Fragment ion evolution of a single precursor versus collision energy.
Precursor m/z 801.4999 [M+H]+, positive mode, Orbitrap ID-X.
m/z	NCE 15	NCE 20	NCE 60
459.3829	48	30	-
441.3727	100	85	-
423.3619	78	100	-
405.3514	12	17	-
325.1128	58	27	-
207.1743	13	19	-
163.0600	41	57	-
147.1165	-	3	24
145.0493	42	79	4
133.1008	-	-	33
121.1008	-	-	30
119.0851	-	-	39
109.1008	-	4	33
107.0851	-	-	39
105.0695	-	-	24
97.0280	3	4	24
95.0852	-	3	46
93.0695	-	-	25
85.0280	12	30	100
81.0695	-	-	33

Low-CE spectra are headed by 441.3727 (C30H49O2+); high-CE spectra are headed by 85.0280 (C4H5O2+).
1. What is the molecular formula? C42H72O14
2. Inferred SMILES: C(C)(CCC(OC1OC(CO)C(O)C(O)C1OC1OC(CO)C(O)C(O)C1O)C(C)(C)O)C1CCC2(C)C3CC=C4C(CCC(O)C4(C)C)C3(C)C(O)CC12C
3. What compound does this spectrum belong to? Mogroside II-A
